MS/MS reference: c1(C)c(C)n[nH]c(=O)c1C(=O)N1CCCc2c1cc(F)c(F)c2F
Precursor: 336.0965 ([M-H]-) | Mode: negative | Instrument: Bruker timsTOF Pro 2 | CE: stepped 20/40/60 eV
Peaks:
149.0360 7
182.0224 18
184.0384 22
186.0541 35
288.0960 68
308.1016 7
336.0966 100
Collision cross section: 172.5
